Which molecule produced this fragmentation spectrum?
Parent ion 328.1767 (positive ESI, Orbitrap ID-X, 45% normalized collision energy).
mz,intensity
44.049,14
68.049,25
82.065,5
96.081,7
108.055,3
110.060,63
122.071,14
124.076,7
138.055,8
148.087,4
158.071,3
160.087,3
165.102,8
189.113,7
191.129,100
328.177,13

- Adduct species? [M+H]+
- Identify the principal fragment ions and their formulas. 191.129 C10H15N4+; 165.102 C9H13N2O+; 138.055 C7H8NO2+; 124.076 C7H10NO+; 122.071 C6H8N3+; 110.060 C6H8NO+; 68.049 C4H6N+; 44.049 C2H6N+
- What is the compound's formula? C17H21N5O2
- How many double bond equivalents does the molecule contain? 10
- SMILES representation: Cc1noc(C)c1CC(=O)N1CC2CN(c3cnccn3)CC2C1
